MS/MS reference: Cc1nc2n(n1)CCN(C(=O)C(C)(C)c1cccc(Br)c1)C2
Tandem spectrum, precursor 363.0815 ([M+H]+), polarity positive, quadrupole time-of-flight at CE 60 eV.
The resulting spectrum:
large	110.072 [C5H8N3+], 117.070 [C9H9+], 118.078 [C9H10+], 168.965
medium	90.046, 96.056 [C4H6N3+], 111.080 [C7H11O+], 123.067 [C5H7N4+], 137.083 [C6H9N4+], 196.997 [C9H10Br+]
small	84.056 [C3H6N3+], 89.039, 91.054, 97.064 [C6H9O+], 103.055, 115.055 [C9H7+]
CCS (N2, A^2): 169.1
